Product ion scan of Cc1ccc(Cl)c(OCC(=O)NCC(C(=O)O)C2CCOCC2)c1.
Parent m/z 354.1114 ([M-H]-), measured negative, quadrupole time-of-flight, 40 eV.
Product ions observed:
strong (>30%): 140.028 141.012
medium (5-30%): 198.033 104.050 172.098
Collision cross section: 182.2
